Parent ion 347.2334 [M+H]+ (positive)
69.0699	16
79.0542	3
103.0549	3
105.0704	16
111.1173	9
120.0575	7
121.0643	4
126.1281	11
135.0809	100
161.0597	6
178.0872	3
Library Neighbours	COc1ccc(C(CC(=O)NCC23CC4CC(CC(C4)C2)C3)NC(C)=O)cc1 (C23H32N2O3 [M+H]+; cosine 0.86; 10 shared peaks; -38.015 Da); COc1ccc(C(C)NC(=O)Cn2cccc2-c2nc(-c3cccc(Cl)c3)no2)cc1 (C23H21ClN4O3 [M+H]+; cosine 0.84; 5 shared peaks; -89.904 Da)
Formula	C20H30N2O3
Smiles	COc1ccc(C(CC(=O)NC2CCCCCCC2)NC(C)=O)cc1
Instrument	Bruker timsTOF Pro 2
Collision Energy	40 eV
Ccs	195.2
